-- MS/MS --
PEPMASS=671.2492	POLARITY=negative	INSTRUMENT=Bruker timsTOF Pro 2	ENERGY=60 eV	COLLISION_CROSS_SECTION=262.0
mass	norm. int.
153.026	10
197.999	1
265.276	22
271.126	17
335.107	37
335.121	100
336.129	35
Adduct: [2M-H]-
Neutral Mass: 336.1285
Formula: C17H18F2N2O3
Fragments: 335.121 C17H17F2N2O3-
Smiles: N#Cc1cc(F)c(N2CCC(C3CCC(C(=O)O)O3)CC2)c(F)c1
